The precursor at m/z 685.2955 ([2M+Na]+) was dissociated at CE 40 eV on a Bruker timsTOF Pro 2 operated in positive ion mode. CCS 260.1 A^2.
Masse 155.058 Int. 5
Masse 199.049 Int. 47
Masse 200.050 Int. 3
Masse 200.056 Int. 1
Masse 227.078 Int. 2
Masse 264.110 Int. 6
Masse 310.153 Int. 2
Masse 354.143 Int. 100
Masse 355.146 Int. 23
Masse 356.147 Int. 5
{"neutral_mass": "331.1532", "formula": "C17H21N3O4", "fragments": "354.143 C17H21N3NaO4+; 264.110 C14H15N3NaO+; 199.049 C9H8N2NaO2+; 155.058 C8H8N2Na+", "smiles": "O(C(=O)c1cn2ccc(C)cc2n1)C1CCN(C(=O)OCC)CC1"}
